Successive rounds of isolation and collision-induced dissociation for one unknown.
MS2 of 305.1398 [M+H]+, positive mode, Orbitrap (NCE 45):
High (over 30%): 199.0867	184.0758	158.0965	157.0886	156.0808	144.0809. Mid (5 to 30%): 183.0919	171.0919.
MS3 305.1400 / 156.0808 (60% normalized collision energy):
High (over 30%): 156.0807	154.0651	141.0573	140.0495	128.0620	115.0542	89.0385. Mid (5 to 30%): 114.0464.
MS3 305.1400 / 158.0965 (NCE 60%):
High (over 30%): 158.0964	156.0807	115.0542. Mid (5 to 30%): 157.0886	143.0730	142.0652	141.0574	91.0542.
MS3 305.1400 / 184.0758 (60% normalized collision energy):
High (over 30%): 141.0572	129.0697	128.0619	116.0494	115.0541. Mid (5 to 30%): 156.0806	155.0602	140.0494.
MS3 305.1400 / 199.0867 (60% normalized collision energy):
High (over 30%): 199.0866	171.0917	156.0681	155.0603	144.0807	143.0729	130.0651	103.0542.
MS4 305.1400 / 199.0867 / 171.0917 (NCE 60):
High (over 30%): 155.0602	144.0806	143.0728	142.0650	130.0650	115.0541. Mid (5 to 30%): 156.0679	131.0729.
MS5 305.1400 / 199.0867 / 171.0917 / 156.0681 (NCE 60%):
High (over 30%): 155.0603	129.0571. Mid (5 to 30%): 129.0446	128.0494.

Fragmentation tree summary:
C18H17N4O+, minus C7H7N3O gives C11H10N+
C18H17N4O+, minus C7H5N3O gives C11H12N+
C18H17N4O+, minus C6H7N3 gives C12H10NO+
C18H17N4O+, minus C6H6N2 gives C12H11N2O+, minus CO gives C11H11N2+, minus CH3 gives C10H8N2+
- Based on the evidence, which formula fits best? C18H16N4O
- Structural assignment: Cc1ccc2nc(C)c(C(=O)NN=Cc3cccnc3)cc2c1
